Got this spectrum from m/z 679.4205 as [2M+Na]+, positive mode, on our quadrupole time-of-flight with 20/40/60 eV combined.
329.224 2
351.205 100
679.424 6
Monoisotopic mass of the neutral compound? 328.2151. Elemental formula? C20H28N2O2.
